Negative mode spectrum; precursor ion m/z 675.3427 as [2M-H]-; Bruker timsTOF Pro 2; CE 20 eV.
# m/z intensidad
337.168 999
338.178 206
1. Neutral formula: C19H22N4O2
2. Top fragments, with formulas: 337.168 C19H21N4O2-
